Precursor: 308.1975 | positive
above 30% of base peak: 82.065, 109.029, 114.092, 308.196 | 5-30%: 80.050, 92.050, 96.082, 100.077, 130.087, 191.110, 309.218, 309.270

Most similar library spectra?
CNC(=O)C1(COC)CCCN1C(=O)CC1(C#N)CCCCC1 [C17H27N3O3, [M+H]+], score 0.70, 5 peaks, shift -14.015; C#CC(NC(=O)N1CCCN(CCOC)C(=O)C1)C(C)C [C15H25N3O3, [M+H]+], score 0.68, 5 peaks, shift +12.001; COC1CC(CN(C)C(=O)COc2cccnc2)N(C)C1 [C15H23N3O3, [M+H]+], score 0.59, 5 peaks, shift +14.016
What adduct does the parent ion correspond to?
[M+H]+
Which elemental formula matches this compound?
C16H25N3O3
What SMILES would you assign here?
C1CN(C)CCN1CC1CN(C(=O)c2ccoc2C)CCO1
Identify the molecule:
4-(2-methylfuran-3-carbonyl)-2-[(4-methylpiperazin-1-yl)methyl]morpholine
Instrument:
Bruker timsTOF Pro 2
CE:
stepped 20/40/60 eV
CCS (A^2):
259.9
